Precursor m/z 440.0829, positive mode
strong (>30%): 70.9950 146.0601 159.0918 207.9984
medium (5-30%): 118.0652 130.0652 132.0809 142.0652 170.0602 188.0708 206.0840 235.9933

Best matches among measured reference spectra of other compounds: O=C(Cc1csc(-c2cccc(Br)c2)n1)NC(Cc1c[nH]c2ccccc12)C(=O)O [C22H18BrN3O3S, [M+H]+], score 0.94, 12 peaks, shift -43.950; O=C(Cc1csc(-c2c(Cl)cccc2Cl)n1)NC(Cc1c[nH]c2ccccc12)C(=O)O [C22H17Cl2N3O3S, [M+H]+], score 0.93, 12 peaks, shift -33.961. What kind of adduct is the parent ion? [M+H]+. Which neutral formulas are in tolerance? C22H18ClN3O3S (-0.3 ppm), C10H18ClF3N7O5P (+2.0 ppm), C18H19FN3O5PS (-2.5 ppm), C12H27ClN3O6PS2 (-2.5 ppm); 148 CHNOPSFCl formulas within 5 ppm. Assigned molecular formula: C22H18ClN3O3S. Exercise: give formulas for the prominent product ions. 207.9984 C10H7ClNS+; 159.0918 C10H11N2+; 132.0809 C9H10N+. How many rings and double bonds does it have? 15. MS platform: Orbitrap ID-X. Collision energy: NCE 60%.
